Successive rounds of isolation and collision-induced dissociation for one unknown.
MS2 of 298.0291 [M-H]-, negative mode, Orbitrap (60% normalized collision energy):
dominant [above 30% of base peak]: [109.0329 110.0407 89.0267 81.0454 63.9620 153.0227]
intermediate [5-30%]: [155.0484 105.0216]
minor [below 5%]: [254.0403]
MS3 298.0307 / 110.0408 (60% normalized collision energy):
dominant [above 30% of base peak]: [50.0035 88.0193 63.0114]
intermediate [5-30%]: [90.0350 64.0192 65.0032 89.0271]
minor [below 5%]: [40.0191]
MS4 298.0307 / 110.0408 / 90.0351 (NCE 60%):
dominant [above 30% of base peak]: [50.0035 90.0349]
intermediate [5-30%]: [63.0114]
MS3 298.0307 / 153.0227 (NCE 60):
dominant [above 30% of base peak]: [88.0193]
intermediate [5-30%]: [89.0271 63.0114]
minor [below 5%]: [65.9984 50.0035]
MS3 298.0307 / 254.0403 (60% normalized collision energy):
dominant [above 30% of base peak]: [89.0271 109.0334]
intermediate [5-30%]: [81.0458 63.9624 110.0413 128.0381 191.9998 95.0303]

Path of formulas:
C11H9FN3O4S-, minus C5H4N2O4S gives C6H5FN-, minus FH gives C6H4N-
C11H9FN3O4S-, minus CO2 gives C10H9FN3O2S-
- Determine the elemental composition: C11H10FN3O4S
- Compound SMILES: Cn1cc(S(=O)(=O)Nc2ccc(C(=O)O)cc2F)cn1
